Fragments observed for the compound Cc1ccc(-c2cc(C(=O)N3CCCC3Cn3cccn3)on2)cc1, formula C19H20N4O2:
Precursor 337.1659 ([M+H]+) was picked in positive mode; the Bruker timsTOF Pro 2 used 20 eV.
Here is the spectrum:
# m/z (Th),Abundance,label
84.081,2,C5H10N+
112.076,10,C6H10NO+
152.119,3,C8H14N3+
158.061,10,C10H8NO+
269.129,100,C16H17N2O2+
337.166,36,C19H21N4O2+
Ion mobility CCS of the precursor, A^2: 187.1
